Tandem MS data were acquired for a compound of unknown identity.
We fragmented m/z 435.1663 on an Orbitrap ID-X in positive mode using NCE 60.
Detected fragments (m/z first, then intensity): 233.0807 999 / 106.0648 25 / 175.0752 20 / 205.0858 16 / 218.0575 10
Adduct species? [M+H]+. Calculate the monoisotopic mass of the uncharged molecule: 434.1590. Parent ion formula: C23H23N4O5+. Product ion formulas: 233.0807 C13H13O4+. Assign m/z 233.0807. C13H13O4+. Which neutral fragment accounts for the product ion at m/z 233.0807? C10H10N4O. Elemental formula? C23H22N4O5. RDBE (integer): 15. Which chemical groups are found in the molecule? amide, methoxy, benzene ring. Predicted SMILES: n1cncn1Cc1ccc(NC(=O)Cc2c(C)c3c(OC)cc(OC)cc3oc2=O)cc1.
